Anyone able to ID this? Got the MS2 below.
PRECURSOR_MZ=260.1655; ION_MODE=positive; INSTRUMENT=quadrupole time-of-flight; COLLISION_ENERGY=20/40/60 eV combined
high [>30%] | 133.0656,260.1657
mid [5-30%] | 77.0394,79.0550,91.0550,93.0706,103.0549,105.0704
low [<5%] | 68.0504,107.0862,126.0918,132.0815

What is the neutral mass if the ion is [M+H]+? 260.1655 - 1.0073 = 259.1582 Da.
The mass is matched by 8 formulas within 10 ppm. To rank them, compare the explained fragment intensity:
C16H21NO2 +3.8 ppm, 97%
C9H18FN7O +9.8 ppm, 58%
C9H21N7S +1.2 ppm, 55%
C6H19F2N7O2 +5.4 ppm, 39%
The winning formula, C16H21NO2, shows a +3.8 ppm deviation and RDBE 7.
Peak-by-peak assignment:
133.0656 C9H9O+, loss of C7H13NO
107.0862 C8H11+, loss of C8H11NO2
105.0704 C8H9+, loss of C8H13NO2
103.0549 C8H7+, loss of C8H15NO2
93.0706 C7H9+, loss of C9H13NO2
91.0550 C7H7+, loss of C9H15NO2
79.0550 C6H7+, loss of C10H15NO2
77.0394 C6H5+, loss of C10H17NO2; phenyl
Explained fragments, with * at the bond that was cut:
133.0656 *C(=O)c1ccc(C)c(C)c1
107.0862 *c1ccc(C)c(C)c1
105.0704 *c1ccc(C)c(C)c1
103.0549 *c1ccc(C)c(C)c1
Correct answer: Cc1ccc(C(=O)N2C3CCC2CC(O)C3)cc1C with formula C16H21NO2
